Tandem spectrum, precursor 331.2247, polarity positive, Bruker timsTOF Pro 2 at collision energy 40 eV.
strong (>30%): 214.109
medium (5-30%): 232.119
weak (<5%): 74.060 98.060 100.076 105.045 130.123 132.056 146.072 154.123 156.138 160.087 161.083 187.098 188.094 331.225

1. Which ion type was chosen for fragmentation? [M+H]+
2. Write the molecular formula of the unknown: C17H26N6O
3. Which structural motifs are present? tertiary amine, morpholine, pyrazole
4. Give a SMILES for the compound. Cc1ccn(-c2ccc(NCC3CN(CC(C)C)CCO3)nn2)n1
5. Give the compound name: 6-(3-methyl-1H-pyrazol-1-yl)-N-{[4-(2-methylpropyl)morpholin-2-yl]methyl}pyridazin-3-amine
